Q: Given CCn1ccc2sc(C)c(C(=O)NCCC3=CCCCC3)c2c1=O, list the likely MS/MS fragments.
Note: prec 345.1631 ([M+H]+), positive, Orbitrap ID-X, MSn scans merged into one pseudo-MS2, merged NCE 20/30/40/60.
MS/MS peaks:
medium (5-30%): m/z 345.1627	249.0691	237.0692	219.0588	210.0220	192.0113	176.0165	148.0215	136.0215	110.0058	109.0106	67.0541	65.0385
tall (30-100%): m/z 238.0533	220.0428	164.0164
